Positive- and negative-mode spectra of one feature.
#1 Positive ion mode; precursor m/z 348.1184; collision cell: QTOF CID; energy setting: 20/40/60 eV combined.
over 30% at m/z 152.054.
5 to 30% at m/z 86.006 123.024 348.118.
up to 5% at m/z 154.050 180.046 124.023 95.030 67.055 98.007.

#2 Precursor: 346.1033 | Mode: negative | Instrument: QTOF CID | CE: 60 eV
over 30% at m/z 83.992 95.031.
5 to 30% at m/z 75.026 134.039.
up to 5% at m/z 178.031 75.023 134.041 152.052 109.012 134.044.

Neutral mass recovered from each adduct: 347.1111 from 348.1184 as [M+H]+, 347.1106 from 346.1033 as [M-H]-.
formula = C17H18FN3O2S
fragments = from the [M-H]- precursor, 178.031 C9H5FNO2-, 95.031 C6H4F-, 75.023 C6H3-
smiles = O=C(CNC(=O)c1cccc(F)c1)NC1(c2nccs2)CCCC1
